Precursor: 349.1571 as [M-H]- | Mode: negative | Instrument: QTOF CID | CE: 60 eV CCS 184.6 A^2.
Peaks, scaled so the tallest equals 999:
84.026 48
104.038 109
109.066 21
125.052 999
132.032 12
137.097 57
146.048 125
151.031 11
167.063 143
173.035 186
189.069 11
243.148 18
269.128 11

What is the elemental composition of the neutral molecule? C18H23FN2O4. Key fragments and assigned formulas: 173.035 C9H5N2O2-, 167.063 C8H8FN2O-, 146.048 C8H6N2O-, 125.052 C6H6FN2-, 104.038 C6H4N2-. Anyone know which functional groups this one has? carboxylic acid; amide; benzene ring; aryl fluoride. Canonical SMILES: C1CCCC(CC(=O)O)(CC(=O)Nc2cc(NC(C)=O)ccc2F)C1.
